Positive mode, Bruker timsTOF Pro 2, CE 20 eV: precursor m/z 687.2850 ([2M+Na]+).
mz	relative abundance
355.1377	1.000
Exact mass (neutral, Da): 332.1485. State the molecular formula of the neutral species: C16H20N4O4.
